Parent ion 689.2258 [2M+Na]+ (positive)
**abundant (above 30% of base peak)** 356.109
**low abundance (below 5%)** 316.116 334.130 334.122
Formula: C15H18F3NO4
Instrument: Bruker timsTOF Pro 2
Collision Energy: 20/40/60 eV combined
Ccs: 241.1
